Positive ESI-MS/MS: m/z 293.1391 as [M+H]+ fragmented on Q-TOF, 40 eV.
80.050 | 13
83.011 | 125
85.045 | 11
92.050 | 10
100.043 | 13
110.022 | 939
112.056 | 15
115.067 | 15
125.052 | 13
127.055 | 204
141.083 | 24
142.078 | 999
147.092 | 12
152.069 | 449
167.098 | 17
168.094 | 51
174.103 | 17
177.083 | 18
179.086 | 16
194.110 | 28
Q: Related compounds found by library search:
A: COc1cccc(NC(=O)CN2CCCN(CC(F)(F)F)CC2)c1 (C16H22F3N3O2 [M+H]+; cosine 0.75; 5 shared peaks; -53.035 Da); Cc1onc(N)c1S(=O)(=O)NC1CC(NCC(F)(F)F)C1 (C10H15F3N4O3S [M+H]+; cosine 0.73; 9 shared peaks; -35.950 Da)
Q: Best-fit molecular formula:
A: C12H16F4N4
Q: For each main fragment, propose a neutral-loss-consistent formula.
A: 168.094 C8H11FN3+, 152.069 C6H9F3N+, 142.078 C6H9FN3+, 110.022 C3H3F3N+, 83.011 C2H2F3+
Q: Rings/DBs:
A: 5
Q: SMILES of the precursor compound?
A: CCc1ncnc(NC2CC(NCC(F)(F)F)C2)c1F
